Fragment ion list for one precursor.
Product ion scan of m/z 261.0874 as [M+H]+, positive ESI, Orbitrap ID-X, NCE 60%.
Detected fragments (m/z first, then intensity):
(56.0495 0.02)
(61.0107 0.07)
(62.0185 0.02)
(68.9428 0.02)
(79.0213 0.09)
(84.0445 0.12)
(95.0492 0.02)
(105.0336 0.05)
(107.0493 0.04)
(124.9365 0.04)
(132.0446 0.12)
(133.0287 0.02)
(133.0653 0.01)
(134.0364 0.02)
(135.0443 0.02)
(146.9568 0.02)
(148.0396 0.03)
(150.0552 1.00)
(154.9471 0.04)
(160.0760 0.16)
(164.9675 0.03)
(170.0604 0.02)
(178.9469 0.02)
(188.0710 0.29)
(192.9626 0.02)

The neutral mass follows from [M+H]+ as 261.0874 - 1.0073 = 260.0801 Da.
There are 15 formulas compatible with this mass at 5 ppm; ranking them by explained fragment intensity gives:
C13H12N2O4 +1.6 ppm, 84%
C8H13ClN6O2 +4.9 ppm, 70%
C6H18ClN4O3P -1.5 ppm, 63%
C10H13FN2O5 -2.8 ppm, 57%
C11H14F2N2OS +2.4 ppm, 31%
The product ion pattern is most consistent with C13H12N2O4 (mass error +1.6 ppm, RDBE 9).
Reading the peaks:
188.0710 C11H10NO2+, loss of C2H3NO2
160.0760 C10H10NO+, loss of C3H3NO3
150.0552 C8H8NO2+, loss of C5H5NO2
148.0396 C8H6NO2+, loss of C5H7NO2
132.0446 C8H6NO+, loss of C5H7NO3
107.0493 C7H7O+, loss of C6H6N2O3
105.0336 C7H5O+, loss of C6H8N2O3; benzoyl
84.0445 C4H6NO+, loss of C9H7NO3
Which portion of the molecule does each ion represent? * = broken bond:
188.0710 *CCC(*)N1Cc2cc(O)ccc2C1=O
150.0552 *N1Cc2cc(O)ccc2C1=O
148.0396 *N1Cc2cc(O)ccc2C1=O
132.0446 *c1ccc2c(c1)CN(*)C2=O
Compound: O=C1CCC(N2Cc3cc(O)ccc3C2=O)C(=O)N1; Formula: C13H12N2O4
